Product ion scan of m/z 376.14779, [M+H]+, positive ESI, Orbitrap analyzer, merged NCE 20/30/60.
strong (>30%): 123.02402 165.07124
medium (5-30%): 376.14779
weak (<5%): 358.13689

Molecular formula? C21H23ClFNO2. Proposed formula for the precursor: C21H24ClFNO2+. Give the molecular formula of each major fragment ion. 165.07124 C10H10FO+; 123.02402 C7H4FO+. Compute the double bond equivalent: 10. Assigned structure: O=C(CCCN1CCC(O)(c2ccc(Cl)cc2)CC1)c1ccc(F)cc1. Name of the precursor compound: haloperidol.
